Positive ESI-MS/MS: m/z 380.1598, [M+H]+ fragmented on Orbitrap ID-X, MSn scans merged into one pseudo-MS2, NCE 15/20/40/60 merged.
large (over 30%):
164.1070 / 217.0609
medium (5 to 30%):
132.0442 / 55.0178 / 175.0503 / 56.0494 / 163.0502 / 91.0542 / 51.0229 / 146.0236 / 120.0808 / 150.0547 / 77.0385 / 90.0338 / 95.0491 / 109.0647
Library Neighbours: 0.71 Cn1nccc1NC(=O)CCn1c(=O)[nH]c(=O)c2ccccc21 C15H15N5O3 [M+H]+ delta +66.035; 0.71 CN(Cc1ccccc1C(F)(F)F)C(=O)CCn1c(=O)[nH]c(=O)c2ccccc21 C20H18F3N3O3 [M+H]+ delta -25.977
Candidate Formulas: C13H25N5O6S (-0.1 ppm), C21H21N3O4 (-1.8 ppm), C11H22ClF4N7O (+3.9 ppm), C14H27ClN5O3P (-3.9 ppm); 44 CHNOPSFCl formulas within 5 ppm
Formula: C21H21N3O4
Groups: amide; methoxy; benzene ring; pyrimidine
Smiles: COc1cccc(C2(NC(=O)CCn3c(=O)[nH]c(=O)c4ccccc43)CC2)c1
